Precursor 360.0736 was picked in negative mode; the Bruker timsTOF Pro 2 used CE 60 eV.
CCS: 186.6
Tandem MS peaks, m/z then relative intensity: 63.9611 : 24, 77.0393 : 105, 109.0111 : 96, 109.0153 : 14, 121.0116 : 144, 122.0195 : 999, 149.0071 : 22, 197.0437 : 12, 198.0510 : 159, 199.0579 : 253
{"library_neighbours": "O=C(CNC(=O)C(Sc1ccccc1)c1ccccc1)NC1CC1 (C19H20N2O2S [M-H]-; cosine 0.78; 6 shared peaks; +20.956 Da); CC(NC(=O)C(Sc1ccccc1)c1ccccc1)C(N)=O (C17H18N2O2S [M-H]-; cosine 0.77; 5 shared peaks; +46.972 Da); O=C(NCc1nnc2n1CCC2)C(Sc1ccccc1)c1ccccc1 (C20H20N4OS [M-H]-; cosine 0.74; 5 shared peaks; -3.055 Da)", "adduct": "[M-H]-", "candidate_formulas": "C18H19NO3S2 (+0.7 ppm), C14H20Cl2F3NO2 (-4.0 ppm), C10H13ClF5N7 (-9.0 ppm); 112 CHNOPSFCl formulas within 10 ppm", "formula": "C18H19NO3S2", "smiles": "O=C(NC1CCS(=O)(=O)C1)C(Sc1ccccc1)c1ccccc1", "name": "N-(1,1-dioxo-1lambda6-thiolan-3-yl)-2-phenyl-2-(phenylsulfanyl)acetamide"}
